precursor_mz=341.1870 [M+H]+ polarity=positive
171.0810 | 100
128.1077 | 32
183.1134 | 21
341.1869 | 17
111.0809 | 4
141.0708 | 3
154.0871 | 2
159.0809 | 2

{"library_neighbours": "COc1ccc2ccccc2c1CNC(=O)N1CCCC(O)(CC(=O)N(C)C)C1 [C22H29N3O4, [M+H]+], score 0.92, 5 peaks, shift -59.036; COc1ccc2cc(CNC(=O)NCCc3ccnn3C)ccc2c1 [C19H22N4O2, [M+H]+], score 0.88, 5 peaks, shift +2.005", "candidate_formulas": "C20H24N2O3 (+3.0 ppm), C15H30FO5P (-5.2 ppm), C13H29FN4OS2 (+8.9 ppm); 41 CHNOPSFCl formulas within 10 ppm", "formula": "C20H24N2O3", "precursor_ion": "C20H25N2O3+", "rdbe": "10", "smiles": "COc1ccc2ccccc2c1CNC(=O)NC1CC2OCCCC12", "instrument": "Bruker timsTOF Pro 2", "collision_energy": "20 eV", "ccs": "176.7"}
